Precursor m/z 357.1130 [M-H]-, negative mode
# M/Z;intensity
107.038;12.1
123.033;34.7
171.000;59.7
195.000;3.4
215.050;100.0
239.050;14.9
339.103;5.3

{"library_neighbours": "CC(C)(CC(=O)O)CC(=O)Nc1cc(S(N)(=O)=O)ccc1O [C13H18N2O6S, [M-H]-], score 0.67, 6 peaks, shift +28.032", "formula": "C15H22N2O6S", "fragments": "239.050 C10H11N2O3S-, 215.050 C8H11N2O3S-, 171.000 C6H5NO3S-, 123.033 C6H5NO2-, 107.038 C6H5NO-", "rdbe": "6", "smiles": "C(C(=O)O)C(C)(C)CC(=O)Nc1cc(S(=O)(=O)N(C)C)ccc1O", "instrument": "Bruker timsTOF Pro 2", "collision_energy": "40 eV", "ccs": "180.9"}
